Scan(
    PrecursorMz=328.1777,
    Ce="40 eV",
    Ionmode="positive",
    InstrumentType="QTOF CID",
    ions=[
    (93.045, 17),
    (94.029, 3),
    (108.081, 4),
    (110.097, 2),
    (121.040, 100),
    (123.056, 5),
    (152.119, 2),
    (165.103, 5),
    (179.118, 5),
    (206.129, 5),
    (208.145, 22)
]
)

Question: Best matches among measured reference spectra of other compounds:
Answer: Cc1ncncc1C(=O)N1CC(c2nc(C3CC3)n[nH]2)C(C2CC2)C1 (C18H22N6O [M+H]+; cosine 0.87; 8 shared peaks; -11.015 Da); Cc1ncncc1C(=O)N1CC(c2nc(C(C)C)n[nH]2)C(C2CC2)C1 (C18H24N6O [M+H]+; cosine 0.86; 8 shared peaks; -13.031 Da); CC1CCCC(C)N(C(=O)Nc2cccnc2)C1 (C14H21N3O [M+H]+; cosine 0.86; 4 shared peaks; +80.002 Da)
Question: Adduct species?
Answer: [M+H]+
Question: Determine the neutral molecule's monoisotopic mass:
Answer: 327.1695
Question: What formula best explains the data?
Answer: C17H21N5O2
Question: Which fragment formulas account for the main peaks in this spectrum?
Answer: 208.145 C11H18N3O+; 121.040 C6H5N2O+; 93.045 C5H5N2+
Question: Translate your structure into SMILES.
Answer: CCc1nnc(C23CCCC2CN(C(=O)c2cncnc2C)C3)o1
